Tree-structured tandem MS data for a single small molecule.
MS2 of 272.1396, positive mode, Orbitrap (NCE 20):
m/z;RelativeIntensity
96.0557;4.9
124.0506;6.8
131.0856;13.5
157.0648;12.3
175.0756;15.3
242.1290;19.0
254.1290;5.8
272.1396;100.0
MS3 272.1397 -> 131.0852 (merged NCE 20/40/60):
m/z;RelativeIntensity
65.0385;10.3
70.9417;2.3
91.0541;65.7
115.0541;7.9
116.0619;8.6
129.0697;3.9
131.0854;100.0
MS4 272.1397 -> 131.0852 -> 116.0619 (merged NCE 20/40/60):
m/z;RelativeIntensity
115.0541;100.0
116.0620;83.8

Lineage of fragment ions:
C15H18N3O2+ -(C5H7N3O2)-> C10H11+ -(CH3)-> C9H8+
1. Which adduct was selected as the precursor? [M+H]+
2. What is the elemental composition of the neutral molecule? C15H17N3O2
3. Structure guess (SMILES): Cn1cc(NC(=O)c2cccc(C3CCOC3)c2)cn1
4. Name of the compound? N-(1-methyl-1H-pyrazol-4-yl)-3-(oxolan-3-yl)benzamide
